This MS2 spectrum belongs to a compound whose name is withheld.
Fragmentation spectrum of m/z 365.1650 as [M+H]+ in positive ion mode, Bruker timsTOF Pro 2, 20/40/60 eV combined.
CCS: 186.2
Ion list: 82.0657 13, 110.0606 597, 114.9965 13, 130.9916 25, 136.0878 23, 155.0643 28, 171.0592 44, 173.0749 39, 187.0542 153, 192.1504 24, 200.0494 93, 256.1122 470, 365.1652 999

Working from [M+H]+: M = 365.1650 - 1.0073 = 364.1577 Da.
76 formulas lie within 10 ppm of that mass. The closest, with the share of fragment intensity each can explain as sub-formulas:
C14H25FN4O4S -0.9 ppm, 100%
C17H24N4O3S +2.2 ppm, 100%
C11H25N8O2PS +5.1 ppm, 100%
Tied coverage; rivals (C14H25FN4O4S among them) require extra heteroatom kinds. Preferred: C17H24N4O3S, +2.2 ppm, RDBE 8.
Observed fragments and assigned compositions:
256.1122 C11H18N3O2S+, loss of C6H7NO
171.0592 C7H11N2OS+, loss of C10H14N2O2
110.0606 C6H8NO+, loss of C11H17N3O2S
Fragmentation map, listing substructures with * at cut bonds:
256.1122 *C1CCN(S(=O)(=O)c2cn(CC(C)C)cn2)C1
110.0606 *Oc1cccnc1C
Formula C17H24N4O3S - structure Cc1ncccc1OC1CCN(S(=O)(=O)c2cn(CC(C)C)cn2)C1.
